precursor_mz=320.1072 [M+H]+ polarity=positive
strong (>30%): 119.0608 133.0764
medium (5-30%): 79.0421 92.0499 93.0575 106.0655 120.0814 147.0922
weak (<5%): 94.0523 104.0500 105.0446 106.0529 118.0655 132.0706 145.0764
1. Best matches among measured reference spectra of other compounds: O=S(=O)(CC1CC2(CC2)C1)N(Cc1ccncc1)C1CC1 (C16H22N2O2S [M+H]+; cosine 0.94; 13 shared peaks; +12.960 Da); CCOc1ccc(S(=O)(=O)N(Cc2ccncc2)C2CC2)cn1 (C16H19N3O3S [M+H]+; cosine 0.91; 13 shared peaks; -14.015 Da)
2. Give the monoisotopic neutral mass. 319.0991
3. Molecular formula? C15H17N3O3S
4. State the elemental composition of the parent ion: C15H18N3O3S+
5. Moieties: methoxy, sulfonamide, pyridine
6. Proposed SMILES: c1cnccc1CN(C1CC1)S(=O)(=O)c1ccc(OC)nc1
7. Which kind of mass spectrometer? Bruker timsTOF Pro 2
8. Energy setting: 40 eV
9. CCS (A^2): 177.3
